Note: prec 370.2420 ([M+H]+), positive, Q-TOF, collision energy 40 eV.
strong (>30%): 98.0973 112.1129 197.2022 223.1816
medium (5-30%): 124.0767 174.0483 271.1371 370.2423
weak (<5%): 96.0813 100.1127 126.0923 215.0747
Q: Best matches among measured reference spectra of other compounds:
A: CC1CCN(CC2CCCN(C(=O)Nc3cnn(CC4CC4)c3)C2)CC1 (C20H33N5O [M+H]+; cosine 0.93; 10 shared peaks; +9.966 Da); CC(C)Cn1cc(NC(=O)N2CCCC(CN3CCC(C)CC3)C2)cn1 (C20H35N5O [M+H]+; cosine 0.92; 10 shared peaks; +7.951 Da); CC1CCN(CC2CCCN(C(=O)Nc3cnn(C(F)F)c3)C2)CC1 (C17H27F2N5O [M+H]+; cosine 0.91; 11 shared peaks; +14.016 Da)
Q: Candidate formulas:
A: C18H29F2N5O (+1.9 ppm), C15H36ClN5OS (+4.9 ppm), C17H31N5O4 (-7.8 ppm); 28 CHNOPSFCl formulas within 10 ppm
Q: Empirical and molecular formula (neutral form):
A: C18H29F2N5O
Q: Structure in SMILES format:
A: CC1CCN(CC2CCCN(C(=O)Nc3cnn(CC(F)F)c3)C2)CC1
